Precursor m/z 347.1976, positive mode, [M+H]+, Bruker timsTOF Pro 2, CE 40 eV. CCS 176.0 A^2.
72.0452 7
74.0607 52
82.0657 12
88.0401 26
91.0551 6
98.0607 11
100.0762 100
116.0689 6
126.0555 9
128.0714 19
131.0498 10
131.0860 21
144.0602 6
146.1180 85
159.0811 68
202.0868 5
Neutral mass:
346.1893
Neutral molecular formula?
C19H26N2O4
Proposed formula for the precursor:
C19H27N2O4+
Annotate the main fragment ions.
159.0811 C11H11O+, 146.1180 C7H16NO2+, 100.0762 C5H10NO+
Functional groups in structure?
urea; benzene ring; morpholine; furan
Output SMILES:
CCOCC1CN(C(=O)NCCc2c(C)oc3ccccc23)CCO1
